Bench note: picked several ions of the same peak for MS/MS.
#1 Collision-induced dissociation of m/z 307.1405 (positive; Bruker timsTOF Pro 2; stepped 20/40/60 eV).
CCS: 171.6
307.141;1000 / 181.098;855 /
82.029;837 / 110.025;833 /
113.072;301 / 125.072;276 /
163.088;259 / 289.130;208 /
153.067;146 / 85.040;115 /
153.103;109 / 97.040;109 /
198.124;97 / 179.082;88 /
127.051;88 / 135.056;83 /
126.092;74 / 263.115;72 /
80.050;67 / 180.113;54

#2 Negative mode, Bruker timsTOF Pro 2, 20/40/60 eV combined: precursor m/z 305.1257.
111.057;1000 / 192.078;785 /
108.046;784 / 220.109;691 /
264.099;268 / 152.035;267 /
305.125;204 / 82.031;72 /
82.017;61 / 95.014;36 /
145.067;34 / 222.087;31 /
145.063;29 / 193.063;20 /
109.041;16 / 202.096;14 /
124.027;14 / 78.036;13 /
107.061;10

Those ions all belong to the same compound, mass 306.1332 from 307.1405 as [M+H]+, 306.1330 from 305.1257 as [M-H]-.
Question: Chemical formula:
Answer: C14H18N4O4
Question: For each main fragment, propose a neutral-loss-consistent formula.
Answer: from the [M+H]+ precursor, 181.098 C9H13N2O2+, 125.072 C6H9N2O+, 113.072 C5H9N2O+, 110.025 C5H4NO2+, 82.029 C4H4NO+
Question: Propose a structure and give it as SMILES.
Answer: CCn1cc(OC2COCC2NC(=O)c2conc2C)cn1
